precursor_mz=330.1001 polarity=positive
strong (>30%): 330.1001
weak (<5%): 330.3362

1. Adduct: [M+H]+
2. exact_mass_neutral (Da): 329.0931
3. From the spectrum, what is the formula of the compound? C17H16ClN3O2
4. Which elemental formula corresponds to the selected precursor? C17H17ClN3O2+
5. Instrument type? Orbitrap ID-X
6. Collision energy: NCE 20
